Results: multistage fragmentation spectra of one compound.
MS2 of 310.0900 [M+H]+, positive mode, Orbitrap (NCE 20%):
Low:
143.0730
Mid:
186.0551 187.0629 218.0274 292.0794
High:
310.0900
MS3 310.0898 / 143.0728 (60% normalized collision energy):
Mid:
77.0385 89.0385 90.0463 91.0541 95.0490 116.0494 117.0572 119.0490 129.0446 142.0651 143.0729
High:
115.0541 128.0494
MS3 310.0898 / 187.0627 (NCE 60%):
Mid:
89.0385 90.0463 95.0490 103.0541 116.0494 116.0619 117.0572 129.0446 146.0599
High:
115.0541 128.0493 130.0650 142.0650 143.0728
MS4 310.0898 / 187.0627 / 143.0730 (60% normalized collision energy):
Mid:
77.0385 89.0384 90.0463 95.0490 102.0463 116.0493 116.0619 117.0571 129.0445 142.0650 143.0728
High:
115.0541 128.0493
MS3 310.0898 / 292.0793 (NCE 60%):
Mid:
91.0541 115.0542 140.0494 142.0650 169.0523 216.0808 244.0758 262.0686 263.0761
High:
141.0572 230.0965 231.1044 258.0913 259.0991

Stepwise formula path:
C18H16NO2S+, minus C8H7O2S gives C10H9N+
C18H16NO2S+, minus C7H7S gives C11H9NO2+, minus CO2 gives C10H9N+
C18H16NO2S+, minus H2O gives C18H14NOS+
1. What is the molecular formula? C18H15NO2S
2. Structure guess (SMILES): n1c(CSc2ccc(C)cc2)c(C(=O)O)cc2ccccc12
3. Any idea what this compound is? 2-{[(4-methylphenyl)sulfanyl]methyl}-3-quinolinecarboxylic acid
